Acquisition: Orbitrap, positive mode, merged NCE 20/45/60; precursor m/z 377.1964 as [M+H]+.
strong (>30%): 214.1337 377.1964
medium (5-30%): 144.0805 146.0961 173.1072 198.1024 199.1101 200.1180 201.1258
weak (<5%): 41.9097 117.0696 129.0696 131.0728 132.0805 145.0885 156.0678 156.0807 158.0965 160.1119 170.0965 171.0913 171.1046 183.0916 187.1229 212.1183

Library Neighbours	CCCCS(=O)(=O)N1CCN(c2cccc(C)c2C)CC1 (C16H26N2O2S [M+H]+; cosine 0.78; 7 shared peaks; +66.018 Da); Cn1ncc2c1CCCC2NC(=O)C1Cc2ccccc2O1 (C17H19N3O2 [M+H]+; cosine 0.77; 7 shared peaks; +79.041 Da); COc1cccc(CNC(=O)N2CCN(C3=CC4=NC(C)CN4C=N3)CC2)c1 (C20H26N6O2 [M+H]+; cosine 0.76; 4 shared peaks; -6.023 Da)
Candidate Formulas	C12H30F2N6OS2 (+0.2 ppm), C18H29FO7 (-1.6 ppm), C22H24N4O2 (-2.1 ppm); 35 CHNOPSFCl formulas within 5 ppm
Formula	C22H24N4O2
Smiles	CC(=O)c1cccc(NC(=O)Cn2cc(-c3ccc(C)cc3)c(N(C)C)n2)c1
